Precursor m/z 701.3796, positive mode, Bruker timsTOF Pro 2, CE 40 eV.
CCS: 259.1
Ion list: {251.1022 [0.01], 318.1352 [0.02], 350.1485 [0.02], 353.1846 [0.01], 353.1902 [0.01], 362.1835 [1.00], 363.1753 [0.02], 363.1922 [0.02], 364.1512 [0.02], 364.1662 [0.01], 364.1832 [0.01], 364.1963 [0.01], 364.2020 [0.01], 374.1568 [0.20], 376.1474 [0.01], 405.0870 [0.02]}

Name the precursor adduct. [2M+Na]+. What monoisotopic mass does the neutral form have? 339.1947. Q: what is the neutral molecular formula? C20H25N3O2. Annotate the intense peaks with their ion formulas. 362.1835 C20H25N3NaO2+.
